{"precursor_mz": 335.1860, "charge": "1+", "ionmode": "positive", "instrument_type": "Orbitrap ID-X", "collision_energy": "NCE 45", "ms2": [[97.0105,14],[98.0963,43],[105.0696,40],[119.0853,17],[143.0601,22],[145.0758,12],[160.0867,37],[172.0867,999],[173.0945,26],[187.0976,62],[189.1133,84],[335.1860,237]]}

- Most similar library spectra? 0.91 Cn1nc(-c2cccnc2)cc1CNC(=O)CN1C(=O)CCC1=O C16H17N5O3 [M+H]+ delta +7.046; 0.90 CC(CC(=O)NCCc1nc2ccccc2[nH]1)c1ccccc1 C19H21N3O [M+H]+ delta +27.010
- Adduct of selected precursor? [M+H]+
- So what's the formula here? C20H22N4O
- Structure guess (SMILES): c1cc(-c2cnn(C)c2)ncc1CNC(=O)CCc1ccccc1C
